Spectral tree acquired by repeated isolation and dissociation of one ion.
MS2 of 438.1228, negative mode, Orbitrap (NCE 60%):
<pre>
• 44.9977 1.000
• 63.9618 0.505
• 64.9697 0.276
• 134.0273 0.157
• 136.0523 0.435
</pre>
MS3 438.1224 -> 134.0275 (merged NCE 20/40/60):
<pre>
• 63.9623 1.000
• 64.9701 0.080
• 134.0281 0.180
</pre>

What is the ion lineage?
C20H24NO8S- -(C16H16O6)-> C4H8NO2S-
- Name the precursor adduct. [M+HCOO]-
- Formula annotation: C19H23NO6S
- In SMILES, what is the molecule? C(C(=O)N1CCC(S(=O)(=O)Cc2ccco2)C1)c1ccc(OC)c(OC)c1
